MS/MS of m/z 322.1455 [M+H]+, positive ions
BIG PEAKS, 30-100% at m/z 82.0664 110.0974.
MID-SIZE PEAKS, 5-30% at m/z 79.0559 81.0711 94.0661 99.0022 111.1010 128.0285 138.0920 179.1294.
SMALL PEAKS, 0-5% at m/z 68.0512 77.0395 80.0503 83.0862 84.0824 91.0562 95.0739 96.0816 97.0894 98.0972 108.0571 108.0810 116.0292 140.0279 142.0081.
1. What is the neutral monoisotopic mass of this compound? 321.1372
2. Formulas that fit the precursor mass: C10H20FN7O2S (-0.3 ppm), C18H16FN5 (-2.3 ppm), C13H19N7OS (+3.3 ppm), C17H23NO3S (-5.1 ppm), C15H20ClN5O (+8.1 ppm); 36 CHNOPSFCl formulas within 10 ppm
3. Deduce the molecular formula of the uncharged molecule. C13H19N7OS
4. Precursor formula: C13H20N7OS+
5. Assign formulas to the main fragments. 128.0285 C4H6N3S+, 110.0974 C7H12N+, 82.0664 C5H8N+, 81.0711 C6H9+, 79.0559 C6H7+
6. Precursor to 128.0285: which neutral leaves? C9H14N4O
7. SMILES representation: Cc1nnc(NC(=O)CN2CCCCC2Cn2cncn2)s1
8. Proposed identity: N-(5-methyl-1,3,4-thiadiazol-2-yl)-2-{2-[(1H-1,2,4-triazol-1-yl)methyl]piperidin-1-yl}acetamide
9. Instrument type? Bruker timsTOF Pro 2
10. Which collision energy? 60 eV
11. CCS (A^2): 173.1
